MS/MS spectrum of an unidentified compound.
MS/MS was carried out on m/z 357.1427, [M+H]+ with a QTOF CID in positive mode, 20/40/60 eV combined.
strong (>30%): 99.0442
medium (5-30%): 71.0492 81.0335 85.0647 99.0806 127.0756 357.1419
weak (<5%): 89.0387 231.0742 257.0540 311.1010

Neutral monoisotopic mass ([M+H]+): 357.1427 - 1.0073 = 356.1354 Da
Elemental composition C17H19F3N2O3 (+1.8 ppm, RDBE 8), picked from 80 formulas within 10 ppm.
Interpretation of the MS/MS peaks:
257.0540 C11H8F3N2O2+, loss of C6H12O
231.0742 C10H10F3N2O+, loss of C7H10O2
99.0806 C6H11O+, loss of C11H9F3N2O2
89.0387 C7H5+, loss of C10H15F3N2O3
85.0647 C5H9O+, loss of C12H11F3N2O2
81.0335 C5H5O+, loss of C12H15F3N2O2
71.0492 C4H7O+, loss of C13H13F3N2O2
Substructure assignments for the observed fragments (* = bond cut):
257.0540 *c1nc(-c2ccc(COCC(F)(F)F)cc2)no1
99.0806 *C1CC(OCC)C1
89.0387 *Cc1ccc(*)cc1
81.0335 *COC1CC(*)C1
Structure: C1C(OCC)CC1c1nc(-c2ccc(COCC(F)(F)F)cc2)no1 (C17H19F3N2O3).
